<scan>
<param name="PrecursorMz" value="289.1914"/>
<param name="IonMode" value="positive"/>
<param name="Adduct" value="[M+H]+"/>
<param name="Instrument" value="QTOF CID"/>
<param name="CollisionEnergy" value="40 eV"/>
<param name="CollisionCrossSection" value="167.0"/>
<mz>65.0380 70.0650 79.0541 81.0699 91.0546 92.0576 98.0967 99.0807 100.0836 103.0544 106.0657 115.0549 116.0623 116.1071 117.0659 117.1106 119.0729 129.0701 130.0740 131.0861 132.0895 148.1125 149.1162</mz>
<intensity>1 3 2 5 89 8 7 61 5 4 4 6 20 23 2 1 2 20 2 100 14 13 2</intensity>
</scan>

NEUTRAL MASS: 288.1838
CANDIDATE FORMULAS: C10H24N8S (-1.2 ppm), C17H24N2O2 (+1.2 ppm), C7H22F2N8O2 (+2.6 ppm), C12H24F4N2O (+5.7 ppm), C15H23F3N2 (+9.7 ppm); 10 CHNOPSFCl formulas within 10 ppm
FORMULA: C17H24N2O2
FRAGMENTS: 131.0861 C10H11+, 116.1071 C6H14NO+, 116.0623 C9H8+, 99.0807 C6H11O+, 91.0546 C7H7+
SMILES: c1ccccc1C(NC(=O)NC(C)C1CCCO1)C1CC1
NAME: 1-[cyclopropyl(phenyl)methyl]-3-[1-(oxolan-2-yl)ethyl]urea
